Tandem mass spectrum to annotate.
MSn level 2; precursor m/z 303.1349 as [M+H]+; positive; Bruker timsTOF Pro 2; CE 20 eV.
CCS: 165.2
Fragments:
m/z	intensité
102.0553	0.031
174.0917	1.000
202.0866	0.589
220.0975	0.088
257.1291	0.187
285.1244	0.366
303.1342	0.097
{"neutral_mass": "302.1267", "fragments": "285.1244 C16H17N2O3+; 257.1291 C15H17N2O2+; 220.0975 C12H14NO3+; 202.0866 C12H12NO2+; 174.0917 C11H12NO+; 102.0553 C4H8NO2+", "neutral_losses": "H2O (water) to 285.1244; CH2O2 (formic acid (or H2O + CO)) to 257.1291", "formula": "C16H18N2O4", "rdbe": "9", "smiles": "C1CC1(NC(=O)Cc1ccc(N2CCCC2=O)cc1)C(=O)O"}
